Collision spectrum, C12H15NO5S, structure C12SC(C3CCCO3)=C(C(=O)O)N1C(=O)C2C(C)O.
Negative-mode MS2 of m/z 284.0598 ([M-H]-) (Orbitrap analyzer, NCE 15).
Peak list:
x <- c(84.9749, 92.0499, 102.9855, 103.0218, 110.0608, 125.0063, 196.0433)
height <- c(37, 3, 6, 6, 16, 3, 100)
annotation <- c("C3HOS-", NA, "C3H3O2S-", "C4H7OS-", "C6H8NO-", "C6H5OS-", "C9H10NO2S-")
